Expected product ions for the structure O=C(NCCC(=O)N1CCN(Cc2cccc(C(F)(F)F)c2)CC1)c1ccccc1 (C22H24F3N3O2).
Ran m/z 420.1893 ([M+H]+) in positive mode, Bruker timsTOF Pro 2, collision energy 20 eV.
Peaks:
105.034 = 42 [C7H5O+]
134.061 = 28 [C8H8NO+]
176.071 = 439 [C10H10NO2+]
245.127 = 940 [C12H16F3N2+]
299.138 = 77 [C15H18F3N2O+]
420.190 = 999 [C22H25F3N3O2+]
